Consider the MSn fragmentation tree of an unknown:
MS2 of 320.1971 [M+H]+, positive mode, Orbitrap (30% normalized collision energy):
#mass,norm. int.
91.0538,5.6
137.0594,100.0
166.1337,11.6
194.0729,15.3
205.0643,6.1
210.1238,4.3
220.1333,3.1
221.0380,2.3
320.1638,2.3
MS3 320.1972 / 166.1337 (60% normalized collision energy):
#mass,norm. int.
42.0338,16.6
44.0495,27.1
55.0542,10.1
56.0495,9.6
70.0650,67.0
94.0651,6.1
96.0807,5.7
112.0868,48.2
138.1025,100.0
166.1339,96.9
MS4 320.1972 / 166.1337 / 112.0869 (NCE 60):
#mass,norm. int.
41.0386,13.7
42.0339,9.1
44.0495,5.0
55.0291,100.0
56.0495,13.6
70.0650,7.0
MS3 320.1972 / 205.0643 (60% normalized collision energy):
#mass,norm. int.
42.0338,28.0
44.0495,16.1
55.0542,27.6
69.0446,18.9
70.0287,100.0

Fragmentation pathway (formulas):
C17H26N3O3+, minus C8H10O3 gives C9H16N3+, minus C4H6 gives C5H10N3+
Formula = C17H25N3O3
Smiles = CCCc1occc1C(=O)N1CCC(N2CCCNC2=O)CC1
